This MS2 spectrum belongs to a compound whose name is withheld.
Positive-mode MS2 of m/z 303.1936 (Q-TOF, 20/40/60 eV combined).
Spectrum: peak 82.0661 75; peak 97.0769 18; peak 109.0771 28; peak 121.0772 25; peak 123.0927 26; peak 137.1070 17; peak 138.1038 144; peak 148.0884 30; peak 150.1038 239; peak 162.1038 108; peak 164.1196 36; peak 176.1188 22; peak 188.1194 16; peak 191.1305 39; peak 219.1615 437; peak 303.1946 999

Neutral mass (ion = [M+H]+): 303.1936 - 1.0073 = 302.1863 Da.
Of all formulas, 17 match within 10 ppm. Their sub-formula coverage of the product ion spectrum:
C12H23FN6O2 -1.1 ppm, 49%
C15H22N6O +2.7 ppm, 97%
C13H27N4O2P -2.8 ppm, 47%
C14H26N2O5 +7.1 ppm, 49%
C15H22N6O (+2.7 ppm, RDBE 8) gives the best fit to the product ions.
Going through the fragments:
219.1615 C12H19N4+, loss of C3H4N2O
162.1038 C9H12N3+, loss of C6H11N3O
150.1038 C8H12N3+, loss of C7H11N3O
138.1038 C7H12N3+, loss of C8H11N3O
82.0661 C5H8N+, loss of C10H15N5O
Product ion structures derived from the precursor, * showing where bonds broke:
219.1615 *C1CN(c2nc(C)nc(C)c2C)CCN1C
138.1038 *N(*)c1nc(C)nc(C)c1C
All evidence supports C15H22N6O with the connectivity Cc1noc(C2CN(c3nc(C)nc(C)c3C)CCN2C)n1.
